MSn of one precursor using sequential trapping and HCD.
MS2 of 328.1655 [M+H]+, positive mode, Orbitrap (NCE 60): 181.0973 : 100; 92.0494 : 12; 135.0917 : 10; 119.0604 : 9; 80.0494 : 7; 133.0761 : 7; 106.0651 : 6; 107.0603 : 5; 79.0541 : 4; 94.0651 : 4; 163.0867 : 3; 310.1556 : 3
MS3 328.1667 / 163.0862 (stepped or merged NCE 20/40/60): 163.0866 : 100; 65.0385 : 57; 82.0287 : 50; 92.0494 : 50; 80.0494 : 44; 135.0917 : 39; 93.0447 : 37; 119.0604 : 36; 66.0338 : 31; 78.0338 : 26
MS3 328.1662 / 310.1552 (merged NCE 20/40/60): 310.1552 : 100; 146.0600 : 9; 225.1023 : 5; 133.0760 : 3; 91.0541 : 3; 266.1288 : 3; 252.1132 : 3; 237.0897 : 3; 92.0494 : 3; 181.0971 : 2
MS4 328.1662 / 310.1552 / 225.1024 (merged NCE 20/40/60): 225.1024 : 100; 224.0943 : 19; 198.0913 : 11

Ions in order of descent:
C18H22N3O3+, minus C9H11NO2 gives C9H11N2O+
C18H22N3O3+, minus H2O gives C18H20N3O2+, minus C4H7NO gives C14H13N2O+
Question: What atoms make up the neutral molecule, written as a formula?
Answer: C18H21N3O3
Question: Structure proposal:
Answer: COc1ccc(C)cc1NC(=O)c1cc(N2CCOCC2)ccn1
